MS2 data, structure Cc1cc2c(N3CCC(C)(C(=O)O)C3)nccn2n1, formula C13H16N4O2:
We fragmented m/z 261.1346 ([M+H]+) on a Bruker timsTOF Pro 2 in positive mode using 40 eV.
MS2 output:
strong (>30%): 215.130 [C12H15N4+] 187.098 [C10H11N4+]
medium (5-30%): 213.114 [C12H13N4+] 200.106 199.099 [C11H11N4+] 198.103 [C12H12N3+] 188.107 184.087 [C11H10N3+] 174.100 173.084 [C9H9N4+] 172.086 [C10H10N3+] 161.083 [C8H9N4+] 149.082 [C7H9N4+] 148.077 146.072 [C8H8N3+] 134.071 [C7H8N3+] 133.066 132.057 [C7H6N3+] 120.057 [C6H6N3+]
